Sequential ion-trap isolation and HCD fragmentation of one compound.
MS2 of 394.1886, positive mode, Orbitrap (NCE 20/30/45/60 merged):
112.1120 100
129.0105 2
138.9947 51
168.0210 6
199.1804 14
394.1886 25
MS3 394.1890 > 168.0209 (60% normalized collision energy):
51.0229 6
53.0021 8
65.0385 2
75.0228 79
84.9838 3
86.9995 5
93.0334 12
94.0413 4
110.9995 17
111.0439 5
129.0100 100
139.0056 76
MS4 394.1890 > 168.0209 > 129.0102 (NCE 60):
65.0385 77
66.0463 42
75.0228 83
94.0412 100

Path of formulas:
C20H29ClN3O3+ -(C12H22N2O2)-> C8H7ClNO+ -(C2HN)-> C6H6ClO+
Adduct: [M+H]+
Formula: C20H28ClN3O3
Smiles: O=C(NCC(=O)N1CCC(CCN2CCOCC2)CC1)c1cccc(Cl)c1
